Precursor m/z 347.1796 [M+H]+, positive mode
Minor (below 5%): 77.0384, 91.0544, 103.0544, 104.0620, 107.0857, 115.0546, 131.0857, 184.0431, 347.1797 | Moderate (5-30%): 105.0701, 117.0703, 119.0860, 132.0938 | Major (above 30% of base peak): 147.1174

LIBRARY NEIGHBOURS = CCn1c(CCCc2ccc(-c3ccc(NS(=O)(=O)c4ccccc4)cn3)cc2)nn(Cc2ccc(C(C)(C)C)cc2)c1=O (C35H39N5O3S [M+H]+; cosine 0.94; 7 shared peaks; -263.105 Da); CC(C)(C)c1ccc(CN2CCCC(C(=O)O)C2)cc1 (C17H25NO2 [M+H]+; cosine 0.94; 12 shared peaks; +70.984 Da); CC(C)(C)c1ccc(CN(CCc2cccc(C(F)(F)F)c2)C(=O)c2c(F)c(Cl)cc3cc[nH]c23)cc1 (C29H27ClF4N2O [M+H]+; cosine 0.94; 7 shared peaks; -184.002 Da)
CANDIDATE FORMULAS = C19H26N2O2S (+2.4 ppm), C9H24F2N8O2S (+3.5 ppm), C16H30ClF3S (+4.2 ppm), C24H26S (-9.2 ppm); 56 CHNOPSFCl formulas within 10 ppm
FORMULA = C19H26N2O2S
FRAGMENTS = 147.1174 C11H15+, 132.0938 C10H12+, 117.0703 C9H9+
DIAGNOSTIC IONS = 91.0544 = benzyl/tropylium
RDBE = 8
GROUPS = secondary amine, sulfonamide, benzene ring
SMILES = CC(NCc1ccc(C(C)(C)C)cc1)c1cccc(S(N)(=O)=O)c1
NAME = 3-(1-{[(4-tert-butylphenyl)methyl]amino}ethyl)benzene-1-sulfonamide
INSTRUMENT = Bruker timsTOF Pro 2
COLLISION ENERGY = 20/40/60 eV combined
CCS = 195.7
